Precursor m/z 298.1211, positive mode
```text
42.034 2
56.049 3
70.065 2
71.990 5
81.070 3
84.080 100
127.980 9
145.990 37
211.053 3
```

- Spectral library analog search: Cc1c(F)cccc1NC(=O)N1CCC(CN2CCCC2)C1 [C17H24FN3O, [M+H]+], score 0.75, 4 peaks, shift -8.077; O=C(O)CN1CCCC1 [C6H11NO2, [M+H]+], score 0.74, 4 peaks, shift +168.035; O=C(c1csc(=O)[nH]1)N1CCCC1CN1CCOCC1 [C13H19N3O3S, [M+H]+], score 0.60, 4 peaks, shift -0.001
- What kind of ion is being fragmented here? [M+H]+
- Monoisotopic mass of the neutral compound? 297.1147
- Formula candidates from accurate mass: C11H21FNO5P (-1.1 ppm), C15H20ClNO3 (+2.2 ppm), C13H22ClF2NS (+2.9 ppm), C13H19N3O3S (-3.0 ppm); 14 CHNOPSFCl formulas within 5 ppm
- Elemental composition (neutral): C13H19N3O3S
- Formula, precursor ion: C13H20N3O3S+
- Propose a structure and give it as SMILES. CCNC(=O)CC1CCCCN1C(=O)c1csc(=O)[nH]1
- Which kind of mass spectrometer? Orbitrap ID-X
- Collision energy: 60% (normalized)
